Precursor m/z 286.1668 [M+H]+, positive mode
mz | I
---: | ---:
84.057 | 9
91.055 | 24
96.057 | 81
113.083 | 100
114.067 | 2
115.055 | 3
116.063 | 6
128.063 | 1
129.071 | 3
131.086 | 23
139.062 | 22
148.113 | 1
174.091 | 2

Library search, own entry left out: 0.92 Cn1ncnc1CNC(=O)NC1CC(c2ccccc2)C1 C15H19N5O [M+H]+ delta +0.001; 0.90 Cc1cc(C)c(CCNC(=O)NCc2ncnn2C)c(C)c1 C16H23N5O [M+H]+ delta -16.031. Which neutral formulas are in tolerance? C15H19N5O (+2.0 ppm), C11H24FNO6 (+2.7 ppm), C15H27NS2 (+3.6 ppm), C13H24N3O2P (-3.8 ppm), C10H19F4N5 (+6.5 ppm); 15 CHNOPSFCl formulas within 10 ppm. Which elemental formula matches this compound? C15H19N5O. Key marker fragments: 91.055 = benzyl/tropylium. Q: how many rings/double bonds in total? 9. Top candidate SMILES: Cc1n[nH]c(CNC(=O)NCC2CC2c2ccccc2)n1. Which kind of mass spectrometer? Bruker timsTOF Pro 2. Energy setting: 20/40/60 eV combined. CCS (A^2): 167.6.
